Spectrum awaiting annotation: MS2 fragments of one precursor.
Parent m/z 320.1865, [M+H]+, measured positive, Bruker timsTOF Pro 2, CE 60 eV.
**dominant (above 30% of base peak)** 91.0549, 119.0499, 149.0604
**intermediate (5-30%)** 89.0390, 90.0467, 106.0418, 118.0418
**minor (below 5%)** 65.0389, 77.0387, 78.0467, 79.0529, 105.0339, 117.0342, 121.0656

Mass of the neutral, [M+H]+ basis: 320.1865 - 1.0073 = 319.1792 Da
Within 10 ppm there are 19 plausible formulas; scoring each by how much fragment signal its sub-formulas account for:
C18H25NO4 +2.7 ppm, 100%
C16H22FN5O -5.1 ppm, 74%
C18H26ClN3 -7.2 ppm, 68%
m/z 149.0604 fits C9H9O2+ from C18H25NO4 but has no sub-formula in C16H22FN5O.
Final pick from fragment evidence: C18H25NO4, at +2.7 ppm, RDBE 7.
Main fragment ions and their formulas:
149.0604 C9H9O2+, loss of C9H17NO2
119.0499 C8H7O+, loss of C10H19NO3
118.0418 C8H6O+, loss of C10H20NO3
106.0418 C7H6O+, loss of C11H20NO3
105.0339 C7H5O+, loss of C11H21NO3; benzoyl
91.0549 C7H7+, loss of C11H19NO4; benzyl/tropylium
90.0467 C7H6+, loss of C11H20NO4
89.0390 C7H5+, loss of C11H21NO4
65.0389 C5H5+, loss of C13H21NO4
Putative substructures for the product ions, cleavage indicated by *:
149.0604 *Cc1cccc(C(=O)OC)c1
119.0499 *Cc1cccc(C(*)=O)c1
118.0418 *Cc1cccc(C(*)=O)c1
106.0418 *C(=O)c1cccc(*)c1
The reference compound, OC1CC2(CCCC2)N(Cc2cccc(C(=O)OC)c2)CC1O, has the formula C18H25NO4.
Similar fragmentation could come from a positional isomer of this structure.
